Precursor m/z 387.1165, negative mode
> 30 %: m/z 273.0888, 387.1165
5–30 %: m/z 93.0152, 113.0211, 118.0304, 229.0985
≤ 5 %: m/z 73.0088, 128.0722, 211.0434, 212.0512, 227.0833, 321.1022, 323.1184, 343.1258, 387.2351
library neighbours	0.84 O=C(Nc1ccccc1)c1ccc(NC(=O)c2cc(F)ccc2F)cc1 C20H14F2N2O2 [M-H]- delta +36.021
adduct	[M-H]-
candidate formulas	C20H18F2N2O4 (+0.8 ppm), C17H25ClN2O4S (+3.7 ppm), C10H20Cl2F2N10 (+5.2 ppm); 147 CHNOPSFCl formulas within 10 ppm
formula	C20H18F2N2O4
fragments	273.0888 C14H13N2O4-, 229.0985 C13H13N2O2-, 113.0211 C6H3F2-, 93.0152 C6H2F-
rdbe	12
groups	carboxylic acid, amide, benzene ring, piperidine, aryl fluoride
smiles	O=C(Nc1ccc(C(=O)N2CCC(C(=O)O)CC2)cc1)c1cc(F)ccc1F
instrument	Bruker timsTOF Pro 2
collision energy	stepped 20/40/60 eV
ccs	200.5
